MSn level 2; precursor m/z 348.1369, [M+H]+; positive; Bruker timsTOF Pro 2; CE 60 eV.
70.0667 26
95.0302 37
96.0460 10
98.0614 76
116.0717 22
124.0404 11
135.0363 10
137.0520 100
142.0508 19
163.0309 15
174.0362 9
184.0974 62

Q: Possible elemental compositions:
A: C9H23ClFN7O2S (-3.0 ppm), C17H18FN3O4 (+4.3 ppm), C9H26ClN7OS2 (-9.4 ppm); 73 CHNOPSFCl formulas within 10 ppm
Q: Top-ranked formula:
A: C17H18FN3O4
Q: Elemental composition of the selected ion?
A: C17H19FN3O4+
Q: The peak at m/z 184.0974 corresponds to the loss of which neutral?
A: C8H5FN2O
Q: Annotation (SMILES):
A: O=C(O)C1CCN(C(=O)CCCc2nc(-c3ccc(F)cc3)no2)C1
